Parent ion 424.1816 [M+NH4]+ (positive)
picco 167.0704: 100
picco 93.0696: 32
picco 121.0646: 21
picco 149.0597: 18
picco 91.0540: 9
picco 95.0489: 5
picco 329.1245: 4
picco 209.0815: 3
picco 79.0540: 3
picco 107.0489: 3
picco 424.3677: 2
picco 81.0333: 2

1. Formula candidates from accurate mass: C18H31Cl2F3S (+0.5 ppm), C17H26O11 (+0.6 ppm), C16H30ClF2O5P (-2.4 ppm), C14H30Cl2FN4O2P (+2.5 ppm); 79 CHNOPSFCl formulas within 5 ppm
2. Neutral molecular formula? C17H26O11
3. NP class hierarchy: Terpenoids / Monoterpenoids / Iridoids monoterpenoids
4. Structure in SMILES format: C12C(OC3OC(CO)C(O)C(O)C3O)OC=CC1(O)C(O)CC2(C)OC(C)=O
5. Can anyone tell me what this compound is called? 8-O-Acetylharpagide
6. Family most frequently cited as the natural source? Lamiaceae
7. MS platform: Orbitrap ID-X
8. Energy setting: merged NCE 15/20/60
